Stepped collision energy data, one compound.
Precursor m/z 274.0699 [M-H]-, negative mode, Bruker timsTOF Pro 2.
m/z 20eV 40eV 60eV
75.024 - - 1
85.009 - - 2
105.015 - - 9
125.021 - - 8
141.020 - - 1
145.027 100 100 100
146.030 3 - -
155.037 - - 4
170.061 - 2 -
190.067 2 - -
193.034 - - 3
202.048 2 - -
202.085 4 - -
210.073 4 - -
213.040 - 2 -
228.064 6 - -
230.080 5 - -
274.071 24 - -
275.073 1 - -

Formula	C12H12F3NO3
Smiles	CC(C(=O)O)N(C)C(=O)c1ccc(C(F)(F)F)cc1
Name	2-{N-methyl-1-[4-(trifluoromethyl)phenyl]formamido}propanoic acid
